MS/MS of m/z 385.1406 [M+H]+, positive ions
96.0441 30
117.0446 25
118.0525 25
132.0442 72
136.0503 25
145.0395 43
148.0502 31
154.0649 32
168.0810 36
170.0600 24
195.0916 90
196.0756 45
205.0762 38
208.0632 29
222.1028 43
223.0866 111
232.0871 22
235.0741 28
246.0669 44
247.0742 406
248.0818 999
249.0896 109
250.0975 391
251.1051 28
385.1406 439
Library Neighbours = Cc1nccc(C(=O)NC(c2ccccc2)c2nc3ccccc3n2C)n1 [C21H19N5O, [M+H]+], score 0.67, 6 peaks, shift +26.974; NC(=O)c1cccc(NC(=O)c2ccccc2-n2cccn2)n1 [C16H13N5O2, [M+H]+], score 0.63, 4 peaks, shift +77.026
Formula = C21H16N6O2
Fragments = 250.0975 C15H12N3O+, 248.0818 C15H10N3O+, 222.1028 C14H12N3+, 148.0502 C7H6N3O+, 145.0395 C8H5N2O+, 132.0442 C8H6NO+
Smiles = O=C(Nc1cccc(Cn2nc3ccccn3c2=O)c1)c1ccc2cncn2c1
Instrument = Orbitrap ID-X
Collision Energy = merged NCE 20/45/60
